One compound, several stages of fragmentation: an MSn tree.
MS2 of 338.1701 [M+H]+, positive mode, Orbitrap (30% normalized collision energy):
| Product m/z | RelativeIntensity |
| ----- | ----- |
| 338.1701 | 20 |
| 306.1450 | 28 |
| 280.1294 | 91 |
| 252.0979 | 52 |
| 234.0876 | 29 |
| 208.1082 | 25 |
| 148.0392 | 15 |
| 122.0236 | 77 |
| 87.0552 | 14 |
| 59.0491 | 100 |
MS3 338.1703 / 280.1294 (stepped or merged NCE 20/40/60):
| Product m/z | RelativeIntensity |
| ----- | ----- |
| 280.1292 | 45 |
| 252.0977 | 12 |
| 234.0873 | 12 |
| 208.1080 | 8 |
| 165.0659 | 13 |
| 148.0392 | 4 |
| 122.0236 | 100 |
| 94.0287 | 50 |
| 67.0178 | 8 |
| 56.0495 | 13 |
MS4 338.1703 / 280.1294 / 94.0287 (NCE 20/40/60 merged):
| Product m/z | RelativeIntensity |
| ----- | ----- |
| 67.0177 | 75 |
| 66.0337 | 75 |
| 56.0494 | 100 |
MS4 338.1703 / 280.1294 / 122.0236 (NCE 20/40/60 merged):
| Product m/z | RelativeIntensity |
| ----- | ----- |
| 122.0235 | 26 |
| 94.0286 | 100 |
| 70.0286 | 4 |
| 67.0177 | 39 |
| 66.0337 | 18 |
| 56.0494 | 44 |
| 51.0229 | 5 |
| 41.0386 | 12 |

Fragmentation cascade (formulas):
C16H24N3O5+, minus C3H6O gives C13H18N3O4+, minus C8H14N2O3 gives C5H4NO+
C16H24N3O5+, minus C3H6O gives C13H18N3O4+, minus C7H14N2O2 gives C6H4NO2+
formula	C16H23N3O5
smiles	CCOC(=O)N1CCN(C(=O)c2ccnc(OCCOC)c2)CC1
